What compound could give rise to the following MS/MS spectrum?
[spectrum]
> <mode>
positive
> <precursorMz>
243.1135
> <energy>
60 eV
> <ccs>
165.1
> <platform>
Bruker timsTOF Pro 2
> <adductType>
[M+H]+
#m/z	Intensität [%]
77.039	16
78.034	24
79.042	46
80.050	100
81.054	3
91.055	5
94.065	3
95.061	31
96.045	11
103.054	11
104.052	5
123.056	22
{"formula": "C14H14N2O2", "smiles": "O=C(NC(CO)c1ccccc1)c1ccncc1"}
